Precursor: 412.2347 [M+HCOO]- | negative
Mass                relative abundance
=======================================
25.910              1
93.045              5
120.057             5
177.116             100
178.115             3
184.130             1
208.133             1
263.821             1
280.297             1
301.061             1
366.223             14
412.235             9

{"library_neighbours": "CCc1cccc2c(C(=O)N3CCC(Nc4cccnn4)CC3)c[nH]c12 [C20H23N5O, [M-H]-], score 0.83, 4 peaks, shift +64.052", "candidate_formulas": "C21H29N5O (-1.9 ppm), C15H31F2N5O3 (-8.2 ppm), C16H35FN3O3P (-9.6 ppm); 23 CHNOPSFCl formulas within 10 ppm", "formula": "C21H29N5O", "fragments": "177.116 C9H13N4-, 120.057 C6H6N3-, 93.045 C5H5N2-", "smiles": "c1ccccc1CC(C)(C)CNC(=O)N1CCC(Nc2cccnn2)CC1", "instrument": "Bruker timsTOF Pro 2", "collision_energy": "stepped 20/40/60 eV", "ccs": "206.5"}
